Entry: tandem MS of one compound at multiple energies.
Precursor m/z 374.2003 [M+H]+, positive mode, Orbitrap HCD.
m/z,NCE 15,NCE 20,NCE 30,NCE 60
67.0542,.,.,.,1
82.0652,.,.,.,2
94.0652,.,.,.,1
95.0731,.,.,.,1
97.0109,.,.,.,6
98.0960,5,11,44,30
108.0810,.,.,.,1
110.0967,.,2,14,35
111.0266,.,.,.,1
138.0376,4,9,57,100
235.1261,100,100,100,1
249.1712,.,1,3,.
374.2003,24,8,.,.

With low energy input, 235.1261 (C13H19N2S+) is the prominent product ion; with high energy input, 138.0376 (C7H8NS+) is.
Fragments: 235.1261 C13H19N2S+, 138.0376 C7H8NS+, 110.0967 C7H12N+, 98.0960 C6H12N+
Formula: C19H27N5OS
Smiles: COc1nccnc1N(C)CC1CCN(Cc2nc3c(s2)CCC3)CC1
